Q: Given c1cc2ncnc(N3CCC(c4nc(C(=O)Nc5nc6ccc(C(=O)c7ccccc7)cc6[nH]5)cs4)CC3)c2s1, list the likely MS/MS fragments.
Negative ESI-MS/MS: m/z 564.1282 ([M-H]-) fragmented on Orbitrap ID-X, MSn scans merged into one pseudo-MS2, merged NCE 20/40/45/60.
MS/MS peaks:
129.0331 (4), 157.0280 (46), 236.0819 (3), 244.0507 (3), 262.0611 (100), 303.0874 (3), 521.1210 (3), 530.1389 (10), 564.1260 (34)
